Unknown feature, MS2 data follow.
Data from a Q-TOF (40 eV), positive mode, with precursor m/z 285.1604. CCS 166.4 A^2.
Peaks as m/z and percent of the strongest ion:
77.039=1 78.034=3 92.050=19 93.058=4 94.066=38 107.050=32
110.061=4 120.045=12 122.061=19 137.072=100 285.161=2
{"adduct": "[M+H]+", "neutral_mass": "284.1525", "precursor_ion": "C17H21N2O2+", "fragments": "137.072 C7H9N2O+, 122.061 C7H8NO+, 120.045 C7H6NO+, 107.050 C7H7O+, 94.066 C6H8N+, 93.058 C6H7N+, 92.050 C6H6N+", "diagnostic_ions": "107.050 = hydroxybenzyl", "formula": "C17H20N2O2", "rdbe": "9", "groups": "amide; phenol; benzene ring; pyridine", "smiles": "Cc1cncc(C(=O)NC(C)CCc2ccc(O)cc2)c1", "name": "N-[4-(4-hydroxyphenyl)butan-2-yl]-5-methylpyridine-3-carboxamide"}
